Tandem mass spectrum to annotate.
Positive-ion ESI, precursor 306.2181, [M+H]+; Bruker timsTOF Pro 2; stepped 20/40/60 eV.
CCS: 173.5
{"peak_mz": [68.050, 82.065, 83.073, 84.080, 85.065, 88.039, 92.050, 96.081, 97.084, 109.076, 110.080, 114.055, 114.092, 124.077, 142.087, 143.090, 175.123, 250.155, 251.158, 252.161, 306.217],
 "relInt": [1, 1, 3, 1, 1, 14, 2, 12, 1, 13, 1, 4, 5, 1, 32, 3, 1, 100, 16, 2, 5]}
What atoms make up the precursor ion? C17H28N3O2+. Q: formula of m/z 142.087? C7H12NO2+. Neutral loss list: C4H8 (butene) to 250.155. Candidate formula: C17H27N3O2. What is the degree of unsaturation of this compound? 6. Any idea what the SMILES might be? Cc1cccc(NC2CCN(CC(=O)OC(C)(C)C)CC2)n1.
